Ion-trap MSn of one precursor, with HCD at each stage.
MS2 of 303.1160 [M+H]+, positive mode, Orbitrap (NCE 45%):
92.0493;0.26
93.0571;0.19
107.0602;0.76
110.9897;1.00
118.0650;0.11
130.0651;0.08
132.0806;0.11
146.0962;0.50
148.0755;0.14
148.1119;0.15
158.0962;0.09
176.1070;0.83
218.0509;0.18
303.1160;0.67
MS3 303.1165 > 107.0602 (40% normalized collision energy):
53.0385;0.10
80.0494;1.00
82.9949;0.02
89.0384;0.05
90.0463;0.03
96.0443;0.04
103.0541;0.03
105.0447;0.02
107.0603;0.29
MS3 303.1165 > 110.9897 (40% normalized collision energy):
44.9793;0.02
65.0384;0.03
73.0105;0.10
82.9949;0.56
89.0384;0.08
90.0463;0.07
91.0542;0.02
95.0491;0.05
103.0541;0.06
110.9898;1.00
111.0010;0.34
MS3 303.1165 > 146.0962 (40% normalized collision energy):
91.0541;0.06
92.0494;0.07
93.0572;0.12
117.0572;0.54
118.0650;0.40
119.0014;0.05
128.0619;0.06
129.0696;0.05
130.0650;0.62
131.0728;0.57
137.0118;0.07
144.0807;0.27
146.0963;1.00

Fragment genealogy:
C16H19N2O2S+ -(C10H12O2S)-> C6H7N2+
C16H19N2O2S+ -(C11H16N2O)-> C5H3OS+
C16H19N2O2S+ -(C6H7NO2S)-> C10H12N+
Q: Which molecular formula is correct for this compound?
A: C16H18N2O2S
Q: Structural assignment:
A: O=C(NC(c1cccnc1)C1CCOCC1)c1ccsc1
